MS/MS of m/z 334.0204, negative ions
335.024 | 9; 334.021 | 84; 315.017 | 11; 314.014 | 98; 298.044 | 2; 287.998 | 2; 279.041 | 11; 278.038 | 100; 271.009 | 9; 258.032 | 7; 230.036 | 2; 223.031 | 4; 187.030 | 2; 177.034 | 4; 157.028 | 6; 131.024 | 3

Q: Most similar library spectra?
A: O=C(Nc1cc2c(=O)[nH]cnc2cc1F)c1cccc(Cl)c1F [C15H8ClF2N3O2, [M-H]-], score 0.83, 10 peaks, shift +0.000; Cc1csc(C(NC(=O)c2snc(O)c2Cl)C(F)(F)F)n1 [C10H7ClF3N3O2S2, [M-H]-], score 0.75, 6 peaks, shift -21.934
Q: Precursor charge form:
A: [M-H]-
Q: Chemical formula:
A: C15H8ClF2N3O2
Q: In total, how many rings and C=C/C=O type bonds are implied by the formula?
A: 12
Q: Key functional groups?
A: amide, benzene ring, pyrimidine, aryl fluoride, aryl chloride
Q: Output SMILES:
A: O=C(Nc1cc2c(=O)[nH]cnc2cc1F)c1ccc(F)c(Cl)c1
Q: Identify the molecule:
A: 3-chloro-4-fluoro-N-(7-fluoro-4-oxo-3,4-dihydroquinazolin-6-yl)benzamide
Q: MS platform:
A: Bruker timsTOF Pro 2
Q: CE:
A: 20/40/60 eV combined
Q: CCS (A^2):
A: 170.1
